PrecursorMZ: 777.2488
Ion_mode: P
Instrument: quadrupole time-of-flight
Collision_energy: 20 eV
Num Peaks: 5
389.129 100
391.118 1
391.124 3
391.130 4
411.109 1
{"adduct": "[2M+H]+", "formula": "C18H20N4O4S"}
